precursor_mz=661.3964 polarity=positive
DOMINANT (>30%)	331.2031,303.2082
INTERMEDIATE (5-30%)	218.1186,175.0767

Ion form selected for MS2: [2M+H]+. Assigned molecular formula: C19H26N2O3. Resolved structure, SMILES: CC(C)CC1C(=O)NCCN1C(=O)c1cccc(C2CCOC2)c1. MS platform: Bruker timsTOF Pro 2. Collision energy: 40 eV. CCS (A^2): 251.6.
